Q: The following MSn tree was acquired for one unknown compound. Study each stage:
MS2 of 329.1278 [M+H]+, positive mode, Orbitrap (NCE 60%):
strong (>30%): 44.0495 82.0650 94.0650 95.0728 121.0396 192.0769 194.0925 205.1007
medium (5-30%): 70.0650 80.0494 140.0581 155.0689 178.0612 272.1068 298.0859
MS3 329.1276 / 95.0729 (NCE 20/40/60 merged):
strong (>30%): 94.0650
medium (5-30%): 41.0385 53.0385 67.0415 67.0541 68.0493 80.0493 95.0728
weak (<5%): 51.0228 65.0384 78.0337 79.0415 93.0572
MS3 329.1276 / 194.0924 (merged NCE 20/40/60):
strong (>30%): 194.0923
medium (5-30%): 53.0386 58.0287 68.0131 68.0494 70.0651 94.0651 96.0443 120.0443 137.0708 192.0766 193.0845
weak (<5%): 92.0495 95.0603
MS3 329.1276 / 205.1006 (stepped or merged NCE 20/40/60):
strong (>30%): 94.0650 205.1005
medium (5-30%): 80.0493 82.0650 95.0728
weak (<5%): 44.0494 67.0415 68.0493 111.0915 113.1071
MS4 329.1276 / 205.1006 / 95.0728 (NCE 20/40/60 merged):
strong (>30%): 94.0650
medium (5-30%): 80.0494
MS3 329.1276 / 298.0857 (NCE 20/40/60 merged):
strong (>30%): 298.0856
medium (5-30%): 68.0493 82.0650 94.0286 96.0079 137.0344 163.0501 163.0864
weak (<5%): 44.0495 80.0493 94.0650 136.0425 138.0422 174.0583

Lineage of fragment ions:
C13H21N4O4S+, minus C7H12N3O4S gives C6H9N+
C13H21N4O4S+, minus C4H9NO2S gives C9H12N3O2+
C13H21N4O4S+, minus C5H4N2O2 gives C8H17N2O2S+, minus C2H8NO2S gives C6H9N+
C13H21N4O4S+, minus CH5N gives C12H16N3O4S+
Question: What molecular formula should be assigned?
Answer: C13H20N4O4S
Question: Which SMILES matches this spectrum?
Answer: O=S(=O)(CC)N1CC2CN(c3cc(=O)n(C)c(=O)[nH]3)CC2C1
